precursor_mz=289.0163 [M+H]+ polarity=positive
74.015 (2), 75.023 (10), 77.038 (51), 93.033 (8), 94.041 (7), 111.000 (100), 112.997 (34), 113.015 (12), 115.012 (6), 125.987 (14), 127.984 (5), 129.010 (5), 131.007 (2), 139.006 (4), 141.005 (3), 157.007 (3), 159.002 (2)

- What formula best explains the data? C9H9ClN4O3S
- What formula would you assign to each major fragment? 113.015 C6H6Cl+, 111.000 C6H4Cl+, 93.033 C6H5O+, 77.038 C6H5+, 75.023 C6H3+
- Which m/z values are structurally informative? 77.038 = phenyl
- Deduced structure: c1(S(=O)(=O)Nc2nc[nH]n2)cc(Cl)ccc1OC
- Which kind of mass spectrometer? Bruker timsTOF Pro 2
- CE: 40 eV
- Collision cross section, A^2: 158.2
